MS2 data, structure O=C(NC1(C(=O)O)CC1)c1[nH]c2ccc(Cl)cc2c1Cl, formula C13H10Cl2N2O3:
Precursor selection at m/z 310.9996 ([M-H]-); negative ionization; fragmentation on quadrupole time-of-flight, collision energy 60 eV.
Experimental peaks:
<moz>112.0187 147.9957 172.9912 183.9728 208.9671</moz>
<rel>2 100 8 27 10</rel>
